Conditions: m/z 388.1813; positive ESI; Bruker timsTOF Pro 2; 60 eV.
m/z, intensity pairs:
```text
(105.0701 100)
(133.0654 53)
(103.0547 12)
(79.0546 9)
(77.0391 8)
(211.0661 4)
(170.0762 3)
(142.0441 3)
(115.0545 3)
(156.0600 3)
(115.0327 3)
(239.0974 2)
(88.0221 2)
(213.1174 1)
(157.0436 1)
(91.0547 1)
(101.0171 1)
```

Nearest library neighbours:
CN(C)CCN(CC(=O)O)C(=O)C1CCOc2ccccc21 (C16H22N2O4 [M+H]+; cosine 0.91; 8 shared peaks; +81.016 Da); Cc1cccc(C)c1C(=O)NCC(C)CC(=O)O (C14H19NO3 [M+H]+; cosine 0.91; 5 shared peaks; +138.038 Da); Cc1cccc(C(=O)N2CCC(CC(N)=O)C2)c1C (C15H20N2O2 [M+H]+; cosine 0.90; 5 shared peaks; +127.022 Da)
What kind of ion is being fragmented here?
[M+H]+
Candidate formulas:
C19H25N5O2S (+2.9 ppm), C13H27F2N5O4S (-3.0 ppm), C15H27F2NO8 (+9.2 ppm); 80 CHNOPSFCl formulas within 10 ppm
Elemental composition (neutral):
C19H25N5O2S
Fragmentation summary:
133.0654 C9H9O+; 105.0701 C8H9+; 103.0547 C8H7+
Signature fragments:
77.0391 = phenyl
Annotated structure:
CCc1nsc(N2CCCN(C(=O)NC3CCOc4ccccc43)CC2)n1
